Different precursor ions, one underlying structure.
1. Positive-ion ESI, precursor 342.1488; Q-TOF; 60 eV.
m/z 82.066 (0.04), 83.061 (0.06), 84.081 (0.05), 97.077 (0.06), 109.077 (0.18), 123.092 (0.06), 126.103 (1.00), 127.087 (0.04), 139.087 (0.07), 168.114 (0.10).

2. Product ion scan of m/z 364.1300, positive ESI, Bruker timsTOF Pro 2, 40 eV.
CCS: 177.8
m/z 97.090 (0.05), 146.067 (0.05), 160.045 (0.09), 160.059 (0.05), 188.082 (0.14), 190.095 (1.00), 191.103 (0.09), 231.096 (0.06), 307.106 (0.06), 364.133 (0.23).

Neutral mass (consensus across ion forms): 341.1415 from 342.1488 as [M+H]+; 341.1408 from 364.1300 as [M+Na]+
1. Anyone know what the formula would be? C15H23N3O4S
2. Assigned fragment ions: from the [M+Na]+ precursor, 190.095 C8H13N3NaO+, 188.082 C10H10N3O+, 97.090 C6H11N+
3. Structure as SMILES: Cc1nc(C2CCCN(C(=O)CS(=O)(=O)C3CCCC3)C2)no1
